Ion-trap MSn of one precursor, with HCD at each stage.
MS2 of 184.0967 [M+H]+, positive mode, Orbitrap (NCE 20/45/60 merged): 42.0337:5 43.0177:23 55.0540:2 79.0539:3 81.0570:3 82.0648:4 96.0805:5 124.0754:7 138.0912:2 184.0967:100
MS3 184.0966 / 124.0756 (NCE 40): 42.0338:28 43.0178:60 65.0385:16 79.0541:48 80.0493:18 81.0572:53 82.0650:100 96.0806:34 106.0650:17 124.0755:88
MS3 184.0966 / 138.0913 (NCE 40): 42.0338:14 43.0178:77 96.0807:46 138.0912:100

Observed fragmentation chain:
C9H14NO3+, minus C2H4O2 gives C7H10NO+
C9H14NO3+, minus CH2O2 gives C8H12NO+
Q: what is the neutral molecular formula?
C9H13NO3
Inferred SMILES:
c1(C)onc(C)c1C(C)(C)C(=O)O
